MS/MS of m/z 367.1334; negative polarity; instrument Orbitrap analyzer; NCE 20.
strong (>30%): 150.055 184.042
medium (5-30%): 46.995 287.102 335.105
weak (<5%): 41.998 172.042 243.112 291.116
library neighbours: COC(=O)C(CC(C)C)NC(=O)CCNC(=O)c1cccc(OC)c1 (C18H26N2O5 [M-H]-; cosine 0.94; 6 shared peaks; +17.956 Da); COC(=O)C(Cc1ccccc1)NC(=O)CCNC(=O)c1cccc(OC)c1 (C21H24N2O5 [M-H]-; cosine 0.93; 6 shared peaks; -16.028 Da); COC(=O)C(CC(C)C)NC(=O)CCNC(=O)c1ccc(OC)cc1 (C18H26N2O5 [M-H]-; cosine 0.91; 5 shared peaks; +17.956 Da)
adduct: [M-H]-
candidate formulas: C17H24N2O5S (+0.2 ppm), C17H21F5O3 (-1.1 ppm), C10H18F6N6O2 (+3.1 ppm), C20H23F3OS (-4.1 ppm); 52 CHNOPSFCl formulas within 5 ppm
formula: C17H24N2O5S
name: methyl N-((3-methoxyphenyl)carbonyl)-beta-alanylmethioninate
smiles: N(CCC(=O)NC(CCSC)C(=O)OC)C(=O)c1cccc(OC)c1
